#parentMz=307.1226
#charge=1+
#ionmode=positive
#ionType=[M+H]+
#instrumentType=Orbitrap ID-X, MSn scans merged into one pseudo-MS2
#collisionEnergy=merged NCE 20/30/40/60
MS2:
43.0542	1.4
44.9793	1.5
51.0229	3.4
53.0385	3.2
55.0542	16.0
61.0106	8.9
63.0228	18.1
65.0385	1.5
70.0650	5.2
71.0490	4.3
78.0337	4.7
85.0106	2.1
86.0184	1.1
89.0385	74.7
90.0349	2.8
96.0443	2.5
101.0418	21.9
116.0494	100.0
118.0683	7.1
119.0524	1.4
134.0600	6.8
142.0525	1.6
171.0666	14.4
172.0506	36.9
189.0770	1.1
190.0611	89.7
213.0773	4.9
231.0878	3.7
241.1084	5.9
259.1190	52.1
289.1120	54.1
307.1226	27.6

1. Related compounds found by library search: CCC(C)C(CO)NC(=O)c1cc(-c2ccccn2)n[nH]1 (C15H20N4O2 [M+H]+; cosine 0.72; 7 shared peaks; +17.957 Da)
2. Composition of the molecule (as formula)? C14H18N4O2S
3. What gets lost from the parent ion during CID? H2O (water) to 289.1120; CH4S (methanethiol) to 259.1190
4. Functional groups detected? amide, alcohol, thioether, pyridine, pyrazole
5. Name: N-)1-hydroxy-4-(methylsulfanyl)butan-2-yl(-3-(pyridin-2-yl)-1H-pyrazole-5-carboxamide
6. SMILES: CSCCC(CO)NC(=O)c1cc(-c2ccccn2)n[nH]1
